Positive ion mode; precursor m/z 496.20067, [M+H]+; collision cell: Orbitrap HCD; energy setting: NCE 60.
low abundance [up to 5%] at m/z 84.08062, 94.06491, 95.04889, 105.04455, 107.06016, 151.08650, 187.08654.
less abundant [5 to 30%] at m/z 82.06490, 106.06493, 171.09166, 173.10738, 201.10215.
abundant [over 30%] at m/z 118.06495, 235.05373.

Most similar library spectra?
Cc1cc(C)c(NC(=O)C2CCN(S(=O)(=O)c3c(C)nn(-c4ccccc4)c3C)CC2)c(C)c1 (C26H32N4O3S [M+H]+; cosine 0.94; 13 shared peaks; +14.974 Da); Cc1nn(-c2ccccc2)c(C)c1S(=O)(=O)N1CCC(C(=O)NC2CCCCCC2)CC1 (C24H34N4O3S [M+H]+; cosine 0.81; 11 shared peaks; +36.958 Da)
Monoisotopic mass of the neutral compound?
495.1940
Possible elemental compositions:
C25H29N5O4S (-1.3 ppm), C18H32F3NO11 (+1.3 ppm), C14H34FN7O7S2 (-2.3 ppm); 142 CHNOPSFCl formulas within 5 ppm
Determine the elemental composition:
C25H29N5O4S
2D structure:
CC(=O)Nc1ccc(NC(=O)C2CCN(S(=O)(=O)c3c(C)nn(-c4ccccc4)c3C)CC2)cc1
What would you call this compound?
1-[(3,5-DIMETHYL-1-PHENYL-1H-PYRAZOL-4-YL)SULFONYL]-N-(4-ACETAMIDOPHENYL)PIPERIDINE-4-CARBOXAMIDE
